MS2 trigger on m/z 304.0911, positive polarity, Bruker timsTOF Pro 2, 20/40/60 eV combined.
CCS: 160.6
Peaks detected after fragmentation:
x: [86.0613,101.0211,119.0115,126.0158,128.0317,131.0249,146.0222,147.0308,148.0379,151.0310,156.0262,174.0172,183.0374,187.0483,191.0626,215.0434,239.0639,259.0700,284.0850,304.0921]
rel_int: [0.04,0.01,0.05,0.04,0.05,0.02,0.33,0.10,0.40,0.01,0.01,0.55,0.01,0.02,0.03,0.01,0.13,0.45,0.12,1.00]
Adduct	[M+H]+
Candidate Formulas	C12H12F3N3O3 (+2.5 ppm), C16H15FNO2P (+4.6 ppm), C7H10F5N7O (-9.5 ppm); 47 CHNOPSFCl formulas within 10 ppm
Formula	C12H12F3N3O3
Fragments	284.0850 C12H12F2N3O3+, 259.0700 C11H10F3N2O2+, 174.0172 C7H3F3NO+, 148.0379 C6H5F3N+, 146.0222 C6H3F3N+
Smiles	FC(F)(F)c1cnccc1C(=O)N1CCOC(C(N)=O)C1
